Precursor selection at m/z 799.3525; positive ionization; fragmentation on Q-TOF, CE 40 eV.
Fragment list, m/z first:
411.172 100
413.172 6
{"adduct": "[2M+Na]+", "neutral_mass": "388.1821", "formula": "C21H28N2O3S"}
